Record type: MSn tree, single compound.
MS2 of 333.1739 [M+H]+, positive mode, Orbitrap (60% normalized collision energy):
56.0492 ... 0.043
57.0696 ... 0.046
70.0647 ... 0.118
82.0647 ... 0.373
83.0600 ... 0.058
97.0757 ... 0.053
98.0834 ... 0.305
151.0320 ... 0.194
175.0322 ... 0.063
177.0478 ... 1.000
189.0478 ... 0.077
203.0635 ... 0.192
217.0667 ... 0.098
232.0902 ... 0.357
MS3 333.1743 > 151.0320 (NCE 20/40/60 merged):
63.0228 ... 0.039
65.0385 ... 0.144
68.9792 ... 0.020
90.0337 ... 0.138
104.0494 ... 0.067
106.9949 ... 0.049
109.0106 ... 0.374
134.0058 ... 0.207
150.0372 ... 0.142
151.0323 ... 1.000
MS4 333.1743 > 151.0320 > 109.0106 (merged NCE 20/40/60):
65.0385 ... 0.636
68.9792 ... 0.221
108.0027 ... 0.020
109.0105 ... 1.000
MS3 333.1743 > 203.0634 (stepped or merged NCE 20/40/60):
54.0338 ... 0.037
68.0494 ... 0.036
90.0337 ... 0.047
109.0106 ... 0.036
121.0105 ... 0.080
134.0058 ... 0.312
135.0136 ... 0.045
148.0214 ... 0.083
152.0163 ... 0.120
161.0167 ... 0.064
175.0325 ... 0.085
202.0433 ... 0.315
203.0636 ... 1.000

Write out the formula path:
C17H25N4OS+ -(C10H18N2O)-> C7H7N2S+ -(CH2N2)-> C6H5S+
C17H25N4OS+ -(C6H14N2O)-> C11H11N2S+
Based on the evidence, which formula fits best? C17H24N4OS. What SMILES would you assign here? O=C(CN1CCN(c2nsc3ccccc23)CC1)NC(C)(C)C. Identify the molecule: 2-[4-(1,2-benzothiazol-3-yl)piperazin-1-yl]-N-tert-butylacetamide.
